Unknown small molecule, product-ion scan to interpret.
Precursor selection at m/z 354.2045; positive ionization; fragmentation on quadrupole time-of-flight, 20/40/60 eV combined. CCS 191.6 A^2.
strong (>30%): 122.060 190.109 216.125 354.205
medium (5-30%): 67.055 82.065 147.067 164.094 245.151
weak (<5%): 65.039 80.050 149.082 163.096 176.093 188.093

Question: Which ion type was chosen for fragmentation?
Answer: [M+H]+
Question: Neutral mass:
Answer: 353.1964
Question: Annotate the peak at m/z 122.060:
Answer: C7H8NO+
Question: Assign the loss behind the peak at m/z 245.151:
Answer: C6H7NO
Question: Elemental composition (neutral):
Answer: C18H23N7O
Question: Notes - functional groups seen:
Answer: tertiary amine; piperazine; pyrazole; pyrimidine
Question: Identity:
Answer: 1-[(5-cyclopropyl-1,3-oxazol-2-yl)methyl]-4-{1,6-dimethyl-1H-pyrazolo[3,4-d]pyrimidin-4-yl}piperazine
Question: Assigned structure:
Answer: n1c(C)nc(N2CCN(Cc3ncc(C4CC4)o3)CC2)c2cnn(C)c12
